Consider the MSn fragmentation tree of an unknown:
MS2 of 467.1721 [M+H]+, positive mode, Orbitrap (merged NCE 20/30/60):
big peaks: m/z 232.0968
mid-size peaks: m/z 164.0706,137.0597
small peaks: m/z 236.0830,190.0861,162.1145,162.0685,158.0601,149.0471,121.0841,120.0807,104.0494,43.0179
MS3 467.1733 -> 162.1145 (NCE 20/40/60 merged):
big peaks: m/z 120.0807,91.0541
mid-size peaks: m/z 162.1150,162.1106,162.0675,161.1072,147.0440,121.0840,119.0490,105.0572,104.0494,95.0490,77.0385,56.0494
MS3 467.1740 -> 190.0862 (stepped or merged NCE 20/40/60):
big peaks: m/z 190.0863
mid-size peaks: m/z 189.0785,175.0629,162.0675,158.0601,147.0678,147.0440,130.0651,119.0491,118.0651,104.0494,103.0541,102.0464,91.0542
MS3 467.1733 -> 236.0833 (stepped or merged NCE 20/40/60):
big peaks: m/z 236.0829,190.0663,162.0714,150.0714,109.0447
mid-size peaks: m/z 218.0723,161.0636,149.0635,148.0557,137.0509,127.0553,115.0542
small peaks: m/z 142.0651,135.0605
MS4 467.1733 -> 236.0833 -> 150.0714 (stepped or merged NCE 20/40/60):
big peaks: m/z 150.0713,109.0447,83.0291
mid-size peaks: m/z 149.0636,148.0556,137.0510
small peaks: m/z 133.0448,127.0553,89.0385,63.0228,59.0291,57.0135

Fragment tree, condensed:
C24H24FN4O5+ -(C13H12FN3O3)-> C11H12NO2+
C24H24FN4O5+ -(C13H13NO3)-> C11H11FN3O2+
1. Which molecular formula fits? C24H23FN4O5
2. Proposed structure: COc1cccc(-c2nc(COC(=O)c3nnn(-c4ccc(C)c(F)c4)c3C)c(C)o2)c1OC
